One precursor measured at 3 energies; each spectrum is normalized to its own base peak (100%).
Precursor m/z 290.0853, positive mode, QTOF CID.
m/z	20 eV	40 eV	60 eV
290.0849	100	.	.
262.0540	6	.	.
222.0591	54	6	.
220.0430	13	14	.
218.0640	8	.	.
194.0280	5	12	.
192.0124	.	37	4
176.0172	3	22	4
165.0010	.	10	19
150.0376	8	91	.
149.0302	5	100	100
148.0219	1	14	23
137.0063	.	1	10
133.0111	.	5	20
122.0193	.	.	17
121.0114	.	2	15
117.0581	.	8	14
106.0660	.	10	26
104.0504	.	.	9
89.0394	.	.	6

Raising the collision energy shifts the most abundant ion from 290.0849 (C15H16NO3S+) to 149.0302 (C8H7NS+).
ADDUCT: [M+H]+
FRAGMENTS: 222.0591 C11H12NO2S+; 220.0430 C11H10NO2S+; 194.0280 C9H8NO2S+; 192.0124 C9H6NO2S+; 176.0172 C9H6NOS+; 150.0376 C8H8NS+; 149.0302 C8H7NS+; 148.0219 C8H6NS+
FORMULA: C15H15NO3S
SMILES: CCOC(=O)c1cc2cc(NC(=O)C3CC3)ccc2s1
